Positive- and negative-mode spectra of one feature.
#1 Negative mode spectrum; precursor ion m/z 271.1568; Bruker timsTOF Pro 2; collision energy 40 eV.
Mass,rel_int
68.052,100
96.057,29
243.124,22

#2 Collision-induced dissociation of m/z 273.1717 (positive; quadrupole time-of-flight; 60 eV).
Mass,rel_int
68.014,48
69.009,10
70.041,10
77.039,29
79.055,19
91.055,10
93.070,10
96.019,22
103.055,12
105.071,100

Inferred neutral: 272.1641 from 271.1568 as [M-H]-; 272.1644 from 273.1717 as [M+H]+
formula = C15H20N4O
fragments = from the [M-H]- precursor, 243.124 C13H15N4O-, 96.057 C4H6N3-, 68.052 C4H6N-
smiles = CCn1nncc1C(=O)NC(C)(C)c1cccc(C)c1
